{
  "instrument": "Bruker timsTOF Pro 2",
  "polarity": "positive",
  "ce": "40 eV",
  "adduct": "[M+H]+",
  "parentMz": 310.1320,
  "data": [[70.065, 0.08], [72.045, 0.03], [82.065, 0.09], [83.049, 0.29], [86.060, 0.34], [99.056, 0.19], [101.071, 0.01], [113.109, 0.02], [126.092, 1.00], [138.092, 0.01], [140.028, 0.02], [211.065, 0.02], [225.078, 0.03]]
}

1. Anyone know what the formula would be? C15H20ClN3O2
2. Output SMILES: CC1(C)CC(=O)NCCN1CC(=O)Nc1ccc(Cl)cc1
3. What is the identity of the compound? N-(4-chlorophenyl)-2-(7,7-dimethyl-5-oxo-1,4-diazepan-1-yl)acetamide
